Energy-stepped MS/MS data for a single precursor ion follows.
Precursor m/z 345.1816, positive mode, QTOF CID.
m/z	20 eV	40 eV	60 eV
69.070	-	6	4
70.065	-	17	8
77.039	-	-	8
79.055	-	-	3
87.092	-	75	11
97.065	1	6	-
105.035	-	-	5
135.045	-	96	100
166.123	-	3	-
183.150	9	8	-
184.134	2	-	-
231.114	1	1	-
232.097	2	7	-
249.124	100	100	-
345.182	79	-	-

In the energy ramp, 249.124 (C13H17N2O3+) starts as the base peak and 135.045 (C8H7O2+) ends as it.
- which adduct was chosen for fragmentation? [M+H]+
- Product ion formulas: 249.124 C13H17N2O3+, 135.045 C8H7O2+, 87.092 C4H11N2+, 70.065 C4H8N+
- Write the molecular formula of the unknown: C19H24N2O4
- Structure, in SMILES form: O=C(Cc1ccc2c(c1)OCO2)NC1CCN(C(=O)C2CCCC2)C1
- What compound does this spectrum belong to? 2-(1,3-dioxaindan-5-yl)-N-(1-cyclopentanecarbonylpyrrolidin-3-yl)acetamide
